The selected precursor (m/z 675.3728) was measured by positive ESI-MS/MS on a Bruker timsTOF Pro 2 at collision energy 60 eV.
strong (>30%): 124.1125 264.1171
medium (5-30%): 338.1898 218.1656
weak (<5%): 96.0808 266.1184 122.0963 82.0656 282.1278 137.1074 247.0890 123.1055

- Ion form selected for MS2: [2M+H]+
- Monoisotopic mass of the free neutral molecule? 337.1824
- Candidate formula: C17H27N3O2S
- Formula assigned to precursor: C34H55N6O4S2+
- SMILES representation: C=CCN1CCC(Nc2ccc(S(=O)(=O)C(C)(C)C)nc2)CC1
